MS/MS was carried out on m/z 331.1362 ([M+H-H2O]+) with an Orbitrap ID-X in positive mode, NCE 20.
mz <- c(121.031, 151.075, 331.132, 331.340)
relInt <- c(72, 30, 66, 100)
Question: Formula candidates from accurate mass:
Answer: C19H24O4S (-0.1 ppm), C9H22F2N6O4S (+1.0 ppm), C12H24N6O2S2 (-2.1 ppm), C13H25N4O3PS (+2.8 ppm), C10H23F3N6S2 (+4.9 ppm); 40 CHNOPSFCl formulas within 5 ppm
Question: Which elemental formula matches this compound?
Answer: C19H24O4S
Question: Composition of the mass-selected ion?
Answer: C19H23O3S+
Question: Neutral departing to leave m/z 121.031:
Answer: C15H14O
Question: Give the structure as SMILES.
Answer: c1(C)cc(OCCCS(C)(=O)=O)cc(C)c1-c1cccc(CO)c1
